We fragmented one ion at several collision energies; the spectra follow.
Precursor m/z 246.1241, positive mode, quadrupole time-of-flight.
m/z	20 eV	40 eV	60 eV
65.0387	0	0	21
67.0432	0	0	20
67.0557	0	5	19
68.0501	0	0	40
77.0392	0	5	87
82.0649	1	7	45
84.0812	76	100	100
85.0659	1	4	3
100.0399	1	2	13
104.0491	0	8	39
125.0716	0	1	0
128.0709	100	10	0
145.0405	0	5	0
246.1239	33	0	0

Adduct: [M+H]+
Fragments: 84.0812 C5H10N+, 82.0649 C5H8N+, 77.0392 C6H5+, 68.0501 C4H6N+, 67.0557 C5H7+, 67.0432 C4H5N+, 65.0387 C5H5+
Formula: C13H15N3O2
Smiles: OC1CCN(c2nc(-c3ccccc3)no2)CC1
Name: 1-(3-phenyl-1,2,4-oxadiazol-5-yl)piperidin-4-ol
